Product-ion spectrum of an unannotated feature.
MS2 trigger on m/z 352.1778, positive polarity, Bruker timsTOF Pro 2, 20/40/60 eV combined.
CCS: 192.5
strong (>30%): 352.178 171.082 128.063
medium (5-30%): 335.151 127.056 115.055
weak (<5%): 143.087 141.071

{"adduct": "[M+H]+", "neutral_mass": "351.1695", "precursor_ion": "C19H22N5O2+", "fragments": "335.151 C19H19N4O2+, 171.082 C12H11O+, 143.087 C11H11+, 128.063 C10H8+, 127.056 C10H7+, 115.055 C9H7+", "neutral_losses": "H3N (ammonia) to 335.151", "formula": "C19H21N5O2", "rdbe": "12", "groups": "amide, benzene ring", "smiles": "Cc1nnc2n1CC(C(N)=O)N(C(=O)c1ccc(C3=CCCC3)cc1)C2"}
